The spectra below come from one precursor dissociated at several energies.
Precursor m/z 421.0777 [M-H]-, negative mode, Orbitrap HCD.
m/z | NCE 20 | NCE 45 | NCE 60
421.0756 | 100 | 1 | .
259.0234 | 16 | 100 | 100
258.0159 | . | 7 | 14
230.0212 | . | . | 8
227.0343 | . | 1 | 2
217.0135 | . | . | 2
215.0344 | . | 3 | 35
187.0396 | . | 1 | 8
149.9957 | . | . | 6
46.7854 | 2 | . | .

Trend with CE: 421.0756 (C19H17O11-) dominant early, 259.0234 (C13H7O6-) dominant late.
- Composition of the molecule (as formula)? C19H18O11
- What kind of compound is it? 1-benzopyrans
- Deduced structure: O=c1c2c(O)cc(OC3OC(CO)C(O)C(O)C3O)cc2oc2c(O)ccc(O)c12
